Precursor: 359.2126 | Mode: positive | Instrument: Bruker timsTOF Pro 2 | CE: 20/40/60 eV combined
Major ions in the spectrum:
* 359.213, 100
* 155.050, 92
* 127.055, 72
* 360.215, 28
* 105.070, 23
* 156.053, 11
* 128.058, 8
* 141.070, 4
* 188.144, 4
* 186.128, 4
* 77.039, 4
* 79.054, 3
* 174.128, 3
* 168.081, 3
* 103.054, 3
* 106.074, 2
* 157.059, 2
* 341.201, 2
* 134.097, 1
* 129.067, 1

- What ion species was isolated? [M+H]+
- What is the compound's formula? C24H26N2O
- Canonical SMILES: O=C(NCC1CCN(CCc2ccccc2)C1)c1ccc2ccccc2c1
